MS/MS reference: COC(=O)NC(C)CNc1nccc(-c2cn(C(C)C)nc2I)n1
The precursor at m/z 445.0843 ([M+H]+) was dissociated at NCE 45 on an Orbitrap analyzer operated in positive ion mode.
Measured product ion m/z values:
72.0804 : 13
116.0702 : 40
136.0753 : 19
186.0771 : 15
200.0927 : 10
228.1242 : 10
287.9742 : 9
328.0053 : 100
330.0207 : 12
370.0524 : 24
371.0110 : 18
413.0584 : 9
